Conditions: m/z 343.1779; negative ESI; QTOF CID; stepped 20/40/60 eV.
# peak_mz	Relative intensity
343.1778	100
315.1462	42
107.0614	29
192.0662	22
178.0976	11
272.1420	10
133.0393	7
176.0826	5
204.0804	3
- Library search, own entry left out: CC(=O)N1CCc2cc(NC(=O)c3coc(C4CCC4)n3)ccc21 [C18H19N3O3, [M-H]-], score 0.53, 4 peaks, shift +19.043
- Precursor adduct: [M-H]-
- Which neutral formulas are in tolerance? C18H24N4O3 (+1.0 ppm), C11H24N10OS (-1.0 ppm), C11H30ClN6O2P (-1.3 ppm), C15H31ClF2N2S (-3.7 ppm), C13H24F4N4O2 (+4.8 ppm); 43 CHNOPSFCl formulas within 10 ppm
- MolecularFormula: C18H24N4O3
- What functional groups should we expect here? amide, lactam, furan, imidazole
- Structure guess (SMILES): CCN1C(=O)CC(C(=O)NCc2ccc(C)o2)C1c1nccn1CC
